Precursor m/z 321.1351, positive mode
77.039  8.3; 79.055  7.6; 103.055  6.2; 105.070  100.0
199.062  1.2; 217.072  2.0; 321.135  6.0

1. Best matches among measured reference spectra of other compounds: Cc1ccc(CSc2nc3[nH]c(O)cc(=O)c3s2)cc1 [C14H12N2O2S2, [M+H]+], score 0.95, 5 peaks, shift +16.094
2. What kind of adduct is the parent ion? [M+H]+
3. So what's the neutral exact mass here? 320.1273
4. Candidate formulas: C18H16N4O2 (+1.6 ppm), C13H22FN2O4P (-7.2 ppm), C9H19F3N4O5 (-9.2 ppm); 54 CHNOPSFCl formulas within 10 ppm
5. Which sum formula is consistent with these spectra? C18H16N4O2
6. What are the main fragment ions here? 105.070 C8H9+; 103.055 C8H7+; 79.055 C6H7+; 77.039 C6H5+
7. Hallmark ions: 77.039 = phenyl
8. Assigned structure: Cc1ccc(Cn2cccc(NC(=O)c3cnccn3)c2=O)cc1
9. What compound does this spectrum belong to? N-{1-[(4-methylphenyl)methyl]-2-oxo-1,2-dihydropyridin-3-yl}pyrazine-2-carboxamide
10. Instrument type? Bruker timsTOF Pro 2
11. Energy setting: 20/40/60 eV combined
12. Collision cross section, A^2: 177.8
